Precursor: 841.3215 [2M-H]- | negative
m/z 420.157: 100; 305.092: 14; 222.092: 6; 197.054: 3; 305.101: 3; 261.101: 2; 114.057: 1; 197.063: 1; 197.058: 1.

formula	C23H23N3O5
fragments	420.157 C23H22N3O5-; 305.092 C18H13N2O3-; 222.092 C15H12NO-
smiles	O=C(O)C1CCCN1C(=O)CNC(=O)C1c2ccccc2C(=O)N1Cc1ccccc1
instrument	Bruker timsTOF Pro 2
collision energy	40 eV
ccs	273.9
